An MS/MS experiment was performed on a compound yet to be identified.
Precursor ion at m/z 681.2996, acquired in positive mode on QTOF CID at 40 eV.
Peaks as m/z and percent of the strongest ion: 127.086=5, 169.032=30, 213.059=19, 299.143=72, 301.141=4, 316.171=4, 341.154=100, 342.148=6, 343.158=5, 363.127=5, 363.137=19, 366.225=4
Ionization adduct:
[2M+H]+
Candidate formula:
C16H24N2O4S
Top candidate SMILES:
CCOc1cc(C)c(C)cc1S(=O)(=O)N1CCN(C(C)=O)CC1
